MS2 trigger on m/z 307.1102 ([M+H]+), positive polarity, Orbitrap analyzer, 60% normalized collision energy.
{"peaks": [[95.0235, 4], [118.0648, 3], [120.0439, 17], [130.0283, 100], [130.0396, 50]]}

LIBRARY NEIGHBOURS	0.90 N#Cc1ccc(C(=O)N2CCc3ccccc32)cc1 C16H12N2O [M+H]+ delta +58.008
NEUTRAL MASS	306.1038
CANDIDATE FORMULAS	C16H11FN6 (0.0 ppm), C15H18N2O3S (-2.9 ppm), C9H17F3N2O6 (-3.1 ppm), C15H15FN2O4 (+4.4 ppm); 26 CHNOPSFCl formulas within 5 ppm
FORMULA	C15H18N2O3S
FRAGMENTS	130.0283 C8H4NO+, 120.0439 C7H6NO+
SMILES	CC(C)CS(=O)(=O)C1CN(C(=O)c2ccc(C#N)cc2)C1
